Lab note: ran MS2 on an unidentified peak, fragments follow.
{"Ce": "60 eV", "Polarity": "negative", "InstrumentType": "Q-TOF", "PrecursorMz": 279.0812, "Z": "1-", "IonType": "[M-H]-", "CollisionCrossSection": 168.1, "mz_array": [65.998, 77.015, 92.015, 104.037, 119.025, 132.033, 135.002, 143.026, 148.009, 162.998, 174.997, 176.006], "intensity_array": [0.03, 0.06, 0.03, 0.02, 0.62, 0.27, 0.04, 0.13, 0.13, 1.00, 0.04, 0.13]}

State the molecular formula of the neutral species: C13H16N2O3S
What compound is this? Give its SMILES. CCOC(=O)CSc1nc2ccc(OCC)cc2[nH]1
